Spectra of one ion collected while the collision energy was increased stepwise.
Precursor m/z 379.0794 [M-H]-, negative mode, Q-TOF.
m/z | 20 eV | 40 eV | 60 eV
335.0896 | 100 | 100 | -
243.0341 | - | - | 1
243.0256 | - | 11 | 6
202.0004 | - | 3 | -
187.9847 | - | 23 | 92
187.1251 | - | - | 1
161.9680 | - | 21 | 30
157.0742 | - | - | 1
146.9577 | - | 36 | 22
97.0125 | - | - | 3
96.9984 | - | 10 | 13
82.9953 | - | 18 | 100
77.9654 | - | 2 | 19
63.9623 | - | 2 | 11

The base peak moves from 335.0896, C16H19N2O2S2-, at the lowest energy to 82.9953, C4H3S-, at the highest.
formula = C17H20N2O4S2
smiles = O=C(O)C(c1ccccc1)N1CCC(NS(=O)(=O)c2cccs2)CC1
name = 2-phenyl-2-[4-(thiophene-2-sulfonamido)piperidin-1-yl]acetic acid
